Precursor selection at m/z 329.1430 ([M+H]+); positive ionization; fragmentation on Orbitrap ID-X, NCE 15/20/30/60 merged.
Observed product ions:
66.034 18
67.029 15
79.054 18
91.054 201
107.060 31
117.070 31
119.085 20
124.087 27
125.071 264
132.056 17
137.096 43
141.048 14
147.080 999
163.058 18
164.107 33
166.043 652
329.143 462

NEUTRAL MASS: 328.1358
FORMULA: C17H20N4OS
FRAGMENTS: 166.043 C7H8N3S+; 164.107 C10H14NO+; 147.080 C10H11O+; 117.070 C9H9+; 91.054 C7H7+
DIAGNOSTIC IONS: 91.054 = benzyl/tropylium
GROUPS: amide, benzene ring, pyrimidine
SMILES: Cc1cc(C)nc(NC(=S)NC(=O)c2ccc(C(C)C)cc2)n1
